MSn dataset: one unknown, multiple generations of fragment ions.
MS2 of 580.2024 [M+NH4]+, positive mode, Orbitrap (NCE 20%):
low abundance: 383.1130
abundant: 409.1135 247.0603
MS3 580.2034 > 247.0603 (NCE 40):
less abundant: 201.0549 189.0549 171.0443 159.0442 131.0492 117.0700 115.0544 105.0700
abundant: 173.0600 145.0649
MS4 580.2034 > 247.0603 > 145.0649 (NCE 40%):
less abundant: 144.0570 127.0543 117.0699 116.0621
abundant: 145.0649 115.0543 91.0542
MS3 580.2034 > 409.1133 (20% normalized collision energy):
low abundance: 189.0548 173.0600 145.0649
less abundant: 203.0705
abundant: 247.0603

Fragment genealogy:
C27H34NO13+ -(C14H23NO8)-> C13H11O5+ -(C3H2O4)-> C10H9O+
C27H34NO13+ -(C8H13NO3)-> C19H21O10+
Formula: C27H30O13
Np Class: Shikimates and Phenylpropanoids > Lignans
Smiles: COc1cc(C2c3cc4c(c(OC5OC(CO)C(O)C(O)C5O)c3CC3COC(=O)C32)OCO4)cc(OC)c1O
Name: alpha-peltatin-beta-D-glucoside
Main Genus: Podophyllum
